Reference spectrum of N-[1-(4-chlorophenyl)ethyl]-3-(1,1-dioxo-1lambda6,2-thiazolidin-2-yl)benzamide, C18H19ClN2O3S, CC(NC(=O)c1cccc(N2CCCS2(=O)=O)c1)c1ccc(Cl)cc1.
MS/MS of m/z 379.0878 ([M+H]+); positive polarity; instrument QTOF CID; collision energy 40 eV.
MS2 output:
- 103.0548 [28] = C8H7+
- 104.0506 [2] = C7H6N+
- 104.0634 [4] = C8H8+
- 106.0656 [24] = C7H8N+
- 132.0811 [2] = C9H10N+
- 139.0315 [100] = C8H8Cl+
- 149.0716 [21] = C8H9N2O+
- 196.0424 [6] = C9H10NO2S+
- 224.0387 [57] = C10H10NO3S+
- 241.0639 [11] = C10H13N2O3S+
